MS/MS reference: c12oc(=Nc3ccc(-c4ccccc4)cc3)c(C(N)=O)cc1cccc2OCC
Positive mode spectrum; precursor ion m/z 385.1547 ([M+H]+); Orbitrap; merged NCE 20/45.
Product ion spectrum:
[340.096,100.0] [C22H14NO3+]|[385.154,91.7] [C24H21N2O3+]|[368.127,39.8] [C24H18NO3+]|[339.088,10.6] [C22H13NO3+]|[312.102,9.2] [C21H14NO2+]|[196.075,7.2]|[311.093,6.9] [C21H13NO2+]|[153.069,3.7] [C12H9+]|[340.143,2.8]
